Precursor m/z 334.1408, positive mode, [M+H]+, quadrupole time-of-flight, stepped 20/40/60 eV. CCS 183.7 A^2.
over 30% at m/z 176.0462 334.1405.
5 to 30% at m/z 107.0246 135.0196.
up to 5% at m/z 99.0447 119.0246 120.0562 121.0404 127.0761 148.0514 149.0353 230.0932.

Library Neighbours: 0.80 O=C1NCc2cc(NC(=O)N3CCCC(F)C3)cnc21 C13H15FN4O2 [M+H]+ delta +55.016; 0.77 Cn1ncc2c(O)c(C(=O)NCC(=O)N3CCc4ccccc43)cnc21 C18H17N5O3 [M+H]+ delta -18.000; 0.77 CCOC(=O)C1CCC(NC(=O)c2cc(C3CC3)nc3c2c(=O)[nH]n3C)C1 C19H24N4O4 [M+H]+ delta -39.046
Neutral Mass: 333.1325
Formula: C16H19N3O5
Fragments: 176.0462 C8H6N3O2+, 127.0761 C7H11O2+, 120.0562 C6H6N3+
Smiles: CCOC(=O)C1(C(=O)Nc2cnc3onc(C)c3c2)CCOCC1
